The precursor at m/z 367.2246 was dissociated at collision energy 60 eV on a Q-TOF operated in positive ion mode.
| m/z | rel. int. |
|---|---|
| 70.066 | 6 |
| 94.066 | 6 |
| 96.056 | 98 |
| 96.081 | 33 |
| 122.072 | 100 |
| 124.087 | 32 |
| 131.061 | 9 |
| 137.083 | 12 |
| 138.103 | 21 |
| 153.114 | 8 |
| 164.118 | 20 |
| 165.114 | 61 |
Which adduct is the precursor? [M+H]+
Anyone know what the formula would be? C20H26N6O
Structure, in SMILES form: CC(C)n1cnnc1C1CCCN(CCc2nc(-c3ccccc3)no2)C1
